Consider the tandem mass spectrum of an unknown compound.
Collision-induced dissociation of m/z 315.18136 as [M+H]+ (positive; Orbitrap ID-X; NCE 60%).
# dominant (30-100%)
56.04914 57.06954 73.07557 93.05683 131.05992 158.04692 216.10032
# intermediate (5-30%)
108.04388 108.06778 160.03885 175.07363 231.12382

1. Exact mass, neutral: 314.1743
2. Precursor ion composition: C17H23N4O2+
3. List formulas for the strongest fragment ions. 231.12382 C12H15N4O+, 216.10032 C11H12N4O+, 131.05992 C8H7N2+, 108.06778 C6H8N2+, 108.04388 C6H6NO+, 93.05683 C6H7N+, 57.06954 C4H9+, 56.04914 C3H6N+
4. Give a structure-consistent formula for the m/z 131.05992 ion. C8H7N2+
5. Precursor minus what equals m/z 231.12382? C5H8O
6. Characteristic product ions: 57.06954 = butyl cation
7. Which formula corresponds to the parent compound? C17H22N4O2
8. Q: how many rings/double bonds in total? 9
9. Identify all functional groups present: amide; methoxy; aniline nitrogen; benzene ring; pyrimidine
10. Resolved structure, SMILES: COc1cc(Nc2ccc(NC(=O)CC(C)C)cc2)nc(C)n1
